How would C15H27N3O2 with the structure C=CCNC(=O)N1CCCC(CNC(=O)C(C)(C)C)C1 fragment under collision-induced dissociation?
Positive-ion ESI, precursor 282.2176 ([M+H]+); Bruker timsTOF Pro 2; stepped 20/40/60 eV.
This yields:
81.070[2] C6H9+, 85.065[2] C5H9O+, 96.081[8] C6H10N+, 98.097[14] C6H12N+, 141.102[100] C7H13N2O+, 181.134[10] C10H17N2O+, 199.181[76] C11H23N2O+, 225.160[78] C12H21N2O2+, 282.218[41] C15H28N3O2+
